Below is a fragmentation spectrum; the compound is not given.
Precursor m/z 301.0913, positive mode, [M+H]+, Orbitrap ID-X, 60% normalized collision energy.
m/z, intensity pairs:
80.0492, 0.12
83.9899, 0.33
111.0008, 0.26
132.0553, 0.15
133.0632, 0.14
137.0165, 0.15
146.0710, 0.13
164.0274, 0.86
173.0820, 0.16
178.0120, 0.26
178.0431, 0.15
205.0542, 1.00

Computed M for [M+H]+: 301.0913 - 1.0073 = 300.0840
Exam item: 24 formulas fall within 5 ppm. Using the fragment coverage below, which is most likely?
C15H13FN4S -1.6 ppm, 100%
C9H12F4N4O3 -1.8 ppm, 65%
C10H16N6OS2 +4.4 ppm, 93%
Since C15H13FN4S explains more fragment intensity than any rival, it was chosen (-1.6 ppm, RDBE 11).
Formulas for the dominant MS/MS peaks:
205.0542 C9H9N4S+, loss of C6H5F
173.0820 C9H9N4+, loss of C6H5FS
111.0008 C4H3N2S+, loss of C11H11FN2
80.0492 C5H6N+, loss of C10H8FN3S
Putative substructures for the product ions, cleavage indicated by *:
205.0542 *Sc1nccnc1-n1nc(C)cc1C
173.0820 *c1nccnc1-n1nc(C)cc1C
111.0008 *Sc1nccnc1*
Best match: Cc1cc(C)n(-c2nccnc2Sc2ccccc2F)n1 [C15H13FN4S]
